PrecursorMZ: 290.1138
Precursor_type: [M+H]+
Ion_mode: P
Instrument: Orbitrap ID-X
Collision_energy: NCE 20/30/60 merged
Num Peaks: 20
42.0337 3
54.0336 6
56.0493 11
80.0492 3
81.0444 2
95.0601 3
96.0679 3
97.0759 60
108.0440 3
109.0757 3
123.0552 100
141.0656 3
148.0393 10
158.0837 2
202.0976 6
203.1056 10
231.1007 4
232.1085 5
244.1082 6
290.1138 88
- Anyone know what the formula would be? C14H15N3O4
- Deduced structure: Cc1cc(C(=O)Nc2cccc(OCC(=O)O)c2)n(C)n1
